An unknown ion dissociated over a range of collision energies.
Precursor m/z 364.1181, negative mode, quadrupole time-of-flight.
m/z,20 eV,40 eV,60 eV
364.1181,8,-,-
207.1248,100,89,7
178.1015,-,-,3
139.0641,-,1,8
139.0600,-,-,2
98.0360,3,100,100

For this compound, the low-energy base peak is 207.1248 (C10H15N4O-) and the high-energy base peak is 98.0360 (C3H4N3O-).
1. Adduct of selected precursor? [M-H]-
2. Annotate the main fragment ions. 207.1248 C10H15N4O-, 98.0360 C3H4N3O-
3. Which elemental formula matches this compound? C16H20ClN5O3
4. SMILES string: Cn1c(C2C(C3CC3)CCN2C(=O)NCc2ccc(Cl)o2)n[nH]c1=O
